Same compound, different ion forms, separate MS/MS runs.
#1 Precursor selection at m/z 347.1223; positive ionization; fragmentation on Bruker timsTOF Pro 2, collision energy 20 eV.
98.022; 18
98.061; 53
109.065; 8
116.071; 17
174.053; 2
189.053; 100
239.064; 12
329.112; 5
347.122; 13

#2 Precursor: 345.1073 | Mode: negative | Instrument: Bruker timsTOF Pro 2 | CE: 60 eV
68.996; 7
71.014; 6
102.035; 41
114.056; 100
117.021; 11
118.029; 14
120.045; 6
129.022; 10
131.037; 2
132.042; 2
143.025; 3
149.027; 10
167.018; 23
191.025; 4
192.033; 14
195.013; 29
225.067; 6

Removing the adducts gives 346.1150 from 347.1223 as [M+H]+; 346.1146 from 345.1073 as [M-H]-.
Identify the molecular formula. C15H17F3N2O4. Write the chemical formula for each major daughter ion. from the [M+H]+ precursor, 239.064 C8H10F3N2O3+, 189.053 C9H8F3O+, 116.071 C5H10NO2+, 98.061 C5H8NO+, 98.022 C2H3F3N+. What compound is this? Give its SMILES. COc1ccc(C(NC(=O)NC2CC(C(=O)O)C2)C(F)(F)F)cc1.
